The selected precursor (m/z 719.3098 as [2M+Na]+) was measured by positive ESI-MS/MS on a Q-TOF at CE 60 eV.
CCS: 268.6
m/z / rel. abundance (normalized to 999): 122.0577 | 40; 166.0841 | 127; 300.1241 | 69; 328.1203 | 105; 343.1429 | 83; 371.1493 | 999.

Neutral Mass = 348.1598
Formula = C17H21FN4O3
Smiles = COCC1CC(OC)CN1C(=O)c1cn(-c2cc(C)cc(F)c2)nn1
Name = 1-(3-fluoro-5-methylphenyl)-4-[(2S,4S)-4-methoxy-2-(methoxymethyl)pyrrolidine-1-carbonyl]-1H-1,2,3-triazole
